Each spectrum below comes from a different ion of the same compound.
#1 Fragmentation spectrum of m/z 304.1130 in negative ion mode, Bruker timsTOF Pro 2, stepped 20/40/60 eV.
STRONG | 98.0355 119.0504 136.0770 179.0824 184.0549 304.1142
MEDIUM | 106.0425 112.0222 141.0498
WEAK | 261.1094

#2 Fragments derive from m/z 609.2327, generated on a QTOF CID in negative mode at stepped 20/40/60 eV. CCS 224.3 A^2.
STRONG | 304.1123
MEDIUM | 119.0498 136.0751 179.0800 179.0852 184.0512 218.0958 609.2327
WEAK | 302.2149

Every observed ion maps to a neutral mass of 305.1203 from 304.1130 as [M-H]-; 305.1200 from 609.2327 as [2M-H]-.
formula	C15H19N3O2S
fragments	from the [M-H]- precursor, 184.0549 C7H10N3OS-, 179.0824 C9H11N2O2-, 136.0770 C8H10NO-, 119.0504 C8H7O-, 112.0222 C5H6NS-
smiles	CCc1cnc(CNC(=O)NCCc2ccc(O)cc2)s1
